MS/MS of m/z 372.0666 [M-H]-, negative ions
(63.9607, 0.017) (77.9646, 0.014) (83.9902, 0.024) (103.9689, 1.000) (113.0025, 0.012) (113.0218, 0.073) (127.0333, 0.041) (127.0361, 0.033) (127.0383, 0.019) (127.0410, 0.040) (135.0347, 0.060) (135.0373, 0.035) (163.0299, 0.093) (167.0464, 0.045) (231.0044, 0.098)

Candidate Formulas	C11H18Cl2F5N3O (-2.2 ppm), C20H12ClN5O (+2.2 ppm), C15H17F2N3O2S2 (+2.3 ppm); 146 CHNOPSFCl formulas within 10 ppm
Formula	C15H17F2N3O2S2
Fragments	127.0361 C7H5F2-; 127.0333 C5H7N2S-
Rdbe	8
Groups	sulfonamide; benzene ring; aryl fluoride
Smiles	O=S(=O)(Cc1ccc(F)cc1F)Nc1nnc(CC2CCCC2)s1
Name	N-[5-(cyclopentylmethyl)-1,3,4-thiadiazol-2-yl]-1-(2,4-difluorophenyl)methanesulfonamide
Instrument	Bruker timsTOF Pro 2
Collision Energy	60 eV
Ccs	182.6
